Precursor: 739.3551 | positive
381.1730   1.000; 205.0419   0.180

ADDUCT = [2M+Na]+
FORMULA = C19H26N4OS
GROUPS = aniline nitrogen, urea, benzene ring, piperazine, thiazole
SMILES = Cc1cnc(C(C)CNC(=O)N2CCN(c3ccccc3C)CC2)s1
NAME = N-[2-(5-methyl-1,3-thiazol-2-yl)propyl]-4-(2-methylphenyl)piperazine-1-carboxamide
INSTRUMENT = Bruker timsTOF Pro 2
COLLISION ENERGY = 60 eV
CCS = 276.3
